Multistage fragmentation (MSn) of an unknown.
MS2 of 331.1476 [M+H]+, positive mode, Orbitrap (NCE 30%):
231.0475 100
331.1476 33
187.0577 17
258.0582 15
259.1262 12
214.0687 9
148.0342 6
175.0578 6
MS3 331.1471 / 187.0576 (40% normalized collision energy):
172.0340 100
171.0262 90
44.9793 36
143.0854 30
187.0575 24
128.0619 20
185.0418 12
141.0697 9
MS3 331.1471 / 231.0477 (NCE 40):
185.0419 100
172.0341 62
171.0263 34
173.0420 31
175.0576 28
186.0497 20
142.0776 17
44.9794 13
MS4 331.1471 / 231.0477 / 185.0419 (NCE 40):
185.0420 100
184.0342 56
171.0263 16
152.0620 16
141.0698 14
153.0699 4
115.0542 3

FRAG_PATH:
C18H23N2O2S+, minus C6H12N2O2 gives C12H11S+
C18H23N2O2S+, minus C5H12N2 gives C13H11O2S+, minus CH2O2 gives C12H9S+
From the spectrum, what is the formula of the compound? C18H22N2O2S
Connectivity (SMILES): CCOC(=O)C(C#N)(CCN(C)C)c1csc2ccc(C)cc12
